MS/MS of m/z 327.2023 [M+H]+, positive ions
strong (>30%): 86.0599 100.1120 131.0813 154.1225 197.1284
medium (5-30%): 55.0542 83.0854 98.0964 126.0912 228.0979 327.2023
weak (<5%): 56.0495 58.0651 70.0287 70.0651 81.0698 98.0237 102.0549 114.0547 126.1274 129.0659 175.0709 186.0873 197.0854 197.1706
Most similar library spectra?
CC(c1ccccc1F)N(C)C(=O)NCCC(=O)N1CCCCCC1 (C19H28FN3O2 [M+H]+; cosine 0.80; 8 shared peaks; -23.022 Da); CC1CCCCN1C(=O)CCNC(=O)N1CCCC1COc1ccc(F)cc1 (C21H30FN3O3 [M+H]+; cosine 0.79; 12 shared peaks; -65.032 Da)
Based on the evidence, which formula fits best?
C15H26N4O4
Determine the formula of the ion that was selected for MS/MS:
C15H27N4O4+
What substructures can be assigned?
amide, urea, morpholine
Annotation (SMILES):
NC(=O)C1CN(C(=O)NCCC(=O)N2CCCCCC2)CCO1
Instrument:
Orbitrap ID-X
Energy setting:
merged NCE 20/30/60
